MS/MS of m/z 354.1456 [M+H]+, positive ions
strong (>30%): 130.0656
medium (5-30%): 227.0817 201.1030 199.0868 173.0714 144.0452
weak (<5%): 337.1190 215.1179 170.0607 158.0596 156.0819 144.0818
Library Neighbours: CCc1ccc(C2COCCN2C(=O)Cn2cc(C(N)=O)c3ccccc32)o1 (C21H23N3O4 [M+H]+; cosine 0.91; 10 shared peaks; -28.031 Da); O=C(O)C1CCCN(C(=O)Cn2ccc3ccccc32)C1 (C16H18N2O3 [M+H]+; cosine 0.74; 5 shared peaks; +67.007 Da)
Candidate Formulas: C19H19N3O4 (+2.2 ppm), C10H24N7O3PS (-4.5 ppm), C11H21ClF5N5 (-6.3 ppm), C24H19NO2 (-9.2 ppm); 64 CHNOPSFCl formulas within 10 ppm
Formula: C19H19N3O4
Precursor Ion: C19H20N3O4+
Groups: amide, benzene ring, indole, morpholine, furan
Smiles: NC(=O)c1cn(CC(=O)N2CCOCC2c2ccco2)c2ccccc12
Instrument: Bruker timsTOF Pro 2
Collision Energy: 40 eV
Ccs: 186.2
